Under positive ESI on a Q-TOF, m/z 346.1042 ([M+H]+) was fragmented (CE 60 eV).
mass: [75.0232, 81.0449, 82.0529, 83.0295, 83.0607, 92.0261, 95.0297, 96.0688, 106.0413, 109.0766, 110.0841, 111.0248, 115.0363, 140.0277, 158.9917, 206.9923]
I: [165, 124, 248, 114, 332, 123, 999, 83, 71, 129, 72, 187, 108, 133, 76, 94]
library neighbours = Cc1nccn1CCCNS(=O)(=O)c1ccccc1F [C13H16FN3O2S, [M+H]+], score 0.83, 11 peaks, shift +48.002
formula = C14H17F2N3O3S
precursor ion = C14H18F2N3O3S+
fragments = 140.0277 C5H6N3S+, 95.0297 C6H4F+, 83.0607 C4H7N2+, 82.0529 C4H6N2+, 75.0232 C6H3+
smiles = c1cccc(OC(F)F)c1S(=O)(=O)NCCCn1ccnc1C
